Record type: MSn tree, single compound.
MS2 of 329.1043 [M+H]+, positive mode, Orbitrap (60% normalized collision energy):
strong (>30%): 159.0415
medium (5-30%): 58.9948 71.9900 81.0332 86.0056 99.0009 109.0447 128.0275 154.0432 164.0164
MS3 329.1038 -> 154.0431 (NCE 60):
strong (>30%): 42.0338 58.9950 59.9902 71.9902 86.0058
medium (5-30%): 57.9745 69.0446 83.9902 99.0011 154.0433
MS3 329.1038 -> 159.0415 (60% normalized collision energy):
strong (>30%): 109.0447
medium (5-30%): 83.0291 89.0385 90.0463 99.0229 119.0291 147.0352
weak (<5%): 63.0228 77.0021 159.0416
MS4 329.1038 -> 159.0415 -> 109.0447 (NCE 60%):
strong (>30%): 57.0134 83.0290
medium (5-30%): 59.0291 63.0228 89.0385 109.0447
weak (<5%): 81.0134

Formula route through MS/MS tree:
C14H16F3N4S+ -(C8H8F3N)-> C6H8N3S+
C14H16F3N4S+ -(C6H10N4S)-> C8H6F3+ -(CF2)-> C7H6F+
Neutral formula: C14H15F3N4S. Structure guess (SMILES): Cc1nnc(N2CC(NCc3cccc(C(F)(F)F)c3)C2)s1.
